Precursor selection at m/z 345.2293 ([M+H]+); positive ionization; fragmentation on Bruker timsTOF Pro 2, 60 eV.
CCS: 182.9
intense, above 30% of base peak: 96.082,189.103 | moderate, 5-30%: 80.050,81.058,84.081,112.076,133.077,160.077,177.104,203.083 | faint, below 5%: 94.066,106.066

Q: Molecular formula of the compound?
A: C19H28N4O2
Q: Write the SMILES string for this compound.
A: C1CCC(N(C)C)CN1CC(=O)Nc1cccc(N2CCCC2=O)c1
